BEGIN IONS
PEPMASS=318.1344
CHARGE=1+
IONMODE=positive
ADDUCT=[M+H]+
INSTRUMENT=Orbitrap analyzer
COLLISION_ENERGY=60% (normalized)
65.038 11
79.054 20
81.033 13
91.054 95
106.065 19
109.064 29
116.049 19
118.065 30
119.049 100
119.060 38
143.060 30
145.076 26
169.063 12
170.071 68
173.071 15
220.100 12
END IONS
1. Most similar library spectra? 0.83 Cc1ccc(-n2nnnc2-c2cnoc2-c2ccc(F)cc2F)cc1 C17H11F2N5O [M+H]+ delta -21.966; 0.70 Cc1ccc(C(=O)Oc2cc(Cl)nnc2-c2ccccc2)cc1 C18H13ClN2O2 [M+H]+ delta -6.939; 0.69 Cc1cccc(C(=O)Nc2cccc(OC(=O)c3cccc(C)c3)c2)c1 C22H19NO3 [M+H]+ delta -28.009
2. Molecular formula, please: C18H15N5O
3. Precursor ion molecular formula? C18H16N5O+
4. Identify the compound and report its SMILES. Cc1ccc(-c2oncc2-c2nnnn2-c2ccc(C)cc2)cc1
5. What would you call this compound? 1-(4-methylphenyl)-5-[5-(4-methylphenyl)-4-isoxazolyl]-1H-tetraazole
